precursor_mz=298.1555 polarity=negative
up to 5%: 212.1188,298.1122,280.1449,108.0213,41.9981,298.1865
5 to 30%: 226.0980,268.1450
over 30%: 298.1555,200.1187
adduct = [M-H]-
formula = C17H21N3O2
smiles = Cc1cc(C)c(-c2cc(NC(=O)C3CCOC3)n[nH]2)cc1C
instrument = Orbitrap ID-X
collision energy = stepped or merged NCE 20/45/60
